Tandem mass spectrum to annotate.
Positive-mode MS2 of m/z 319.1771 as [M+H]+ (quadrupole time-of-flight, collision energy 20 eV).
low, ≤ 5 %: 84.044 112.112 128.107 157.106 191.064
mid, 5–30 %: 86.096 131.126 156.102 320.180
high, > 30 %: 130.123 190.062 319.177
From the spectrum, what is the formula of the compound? C16H22N4O3
Putative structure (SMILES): CCC1CN(C(=O)Nc2cn(C)nc2-c2ccco2)CCCO1
